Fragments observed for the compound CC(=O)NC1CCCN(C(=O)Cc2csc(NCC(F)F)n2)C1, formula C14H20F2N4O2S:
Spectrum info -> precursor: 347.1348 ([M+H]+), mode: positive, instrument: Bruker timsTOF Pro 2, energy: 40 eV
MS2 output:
- dominant [above 30% of base peak]: 205.025,177.030,84.082
- intermediate [5-30%]: 143.119,126.092
- minor [below 5%]: 114.002,169.098,133.058,127.089,98.990
Ion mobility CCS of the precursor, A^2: 173.2
